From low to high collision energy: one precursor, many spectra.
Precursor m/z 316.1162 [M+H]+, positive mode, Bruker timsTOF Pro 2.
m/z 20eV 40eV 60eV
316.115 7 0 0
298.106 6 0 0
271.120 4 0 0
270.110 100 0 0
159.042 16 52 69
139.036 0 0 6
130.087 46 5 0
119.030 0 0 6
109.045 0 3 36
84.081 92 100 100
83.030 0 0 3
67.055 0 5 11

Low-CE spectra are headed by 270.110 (C14H15F3NO+); high-CE spectra are headed by 84.081 (C5H10N+).
FRAGMENTS: 270.110 C14H15F3NO+; 159.042 C8H6F3+; 130.087 C6H12NO2+; 109.045 C7H6F+; 84.081 C5H10N+; 67.055 C5H7+
FORMULA: C15H16F3NO3
SMILES: C1CCC(NC(=O)Cc2cccc(C(F)(F)F)c2)(C(=O)O)C1
NAME: 1-{2-[3-(trifluoromethyl)phenyl]acetamido}cyclopentane-1-carboxylic acid
